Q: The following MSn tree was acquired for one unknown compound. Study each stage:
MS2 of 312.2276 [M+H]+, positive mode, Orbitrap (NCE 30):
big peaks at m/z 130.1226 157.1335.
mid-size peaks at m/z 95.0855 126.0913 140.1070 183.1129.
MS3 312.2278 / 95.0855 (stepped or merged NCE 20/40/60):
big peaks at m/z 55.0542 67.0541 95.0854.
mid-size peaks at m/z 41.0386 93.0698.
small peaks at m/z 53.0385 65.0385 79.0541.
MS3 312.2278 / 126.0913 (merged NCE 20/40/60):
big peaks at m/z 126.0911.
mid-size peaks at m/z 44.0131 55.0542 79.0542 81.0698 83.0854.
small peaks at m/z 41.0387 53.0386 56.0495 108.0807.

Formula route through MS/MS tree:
C16H30N3O3+, minus C9H19N3O3 gives C7H11+
C16H30N3O3+, minus C9H18N2O2 gives C7H12NO+
Q: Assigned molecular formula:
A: C16H29N3O3
Q: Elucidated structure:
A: CNC(=O)C1CCC(NC(=O)NC2CCCCC2CO)CC1
Q: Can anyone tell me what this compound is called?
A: 4-({[2-(hydroxymethyl)cyclohexyl]carbamoyl}amino)-N-methylcyclohexane-1-carboxamide
